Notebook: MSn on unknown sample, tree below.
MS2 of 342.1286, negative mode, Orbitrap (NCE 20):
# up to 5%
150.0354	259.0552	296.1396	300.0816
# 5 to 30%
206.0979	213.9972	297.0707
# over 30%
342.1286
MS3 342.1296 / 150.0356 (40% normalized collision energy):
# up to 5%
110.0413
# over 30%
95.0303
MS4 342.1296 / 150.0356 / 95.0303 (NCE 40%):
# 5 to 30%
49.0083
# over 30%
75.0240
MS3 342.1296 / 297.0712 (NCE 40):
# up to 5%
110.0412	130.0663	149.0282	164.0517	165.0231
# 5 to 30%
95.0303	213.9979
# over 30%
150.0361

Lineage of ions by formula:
C15H21FN3O3S-, minus C7H16N2O2S gives C8H5FNO-, minus C2HNO gives C6H4F-
C15H21FN3O3S-, minus C2H7N gives C13H14FN2O3S-
Adduct: [M-H]-
Formula: C15H22FN3O3S
Smiles: CC1CC(NS(=O)(=O)c2cc(F)ccc2NCC(=O)N(C)C)C1
